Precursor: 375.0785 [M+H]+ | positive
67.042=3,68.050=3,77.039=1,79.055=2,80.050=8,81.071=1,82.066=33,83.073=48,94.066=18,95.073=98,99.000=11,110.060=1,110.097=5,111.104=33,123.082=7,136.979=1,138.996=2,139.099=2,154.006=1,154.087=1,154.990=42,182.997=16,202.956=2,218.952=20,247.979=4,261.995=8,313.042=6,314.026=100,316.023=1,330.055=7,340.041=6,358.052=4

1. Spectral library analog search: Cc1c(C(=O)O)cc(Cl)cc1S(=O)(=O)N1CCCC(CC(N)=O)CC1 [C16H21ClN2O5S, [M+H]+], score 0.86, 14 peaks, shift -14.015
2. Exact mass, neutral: 374.0703
3. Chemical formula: C15H19ClN2O5S
4. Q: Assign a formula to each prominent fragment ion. 314.026 C13H13ClNO4S+; 154.990 C7H4ClO2+; 111.104 C7H13N+; 95.073 C6H9N+; 83.073 C5H9N+
5. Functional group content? carboxylic acid; amide; sulfonamide; benzene ring; aryl chloride
6. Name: 4-{[4-(carbamoylmethyl)azepan-1-yl]sulfonyl}-2-chlorobenzoic acid
7. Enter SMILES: NC(=O)CC1CCCN(S(=O)(=O)c2ccc(C(=O)O)c(Cl)c2)CC1
8. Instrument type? Bruker timsTOF Pro 2
9. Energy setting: 40 eV
10. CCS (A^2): 185.5
